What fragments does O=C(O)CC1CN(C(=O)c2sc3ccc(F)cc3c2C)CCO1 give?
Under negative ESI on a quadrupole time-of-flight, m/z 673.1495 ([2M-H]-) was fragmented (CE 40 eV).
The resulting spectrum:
[336.071, 1.00] [C16H15FNO4S-] [165.018, 0.60] [C9H6FS-] [252.050, 0.25] [C12H11FNO2S-] [86.024, 0.02] [C3H4NO2-].
Ion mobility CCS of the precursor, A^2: 231.5
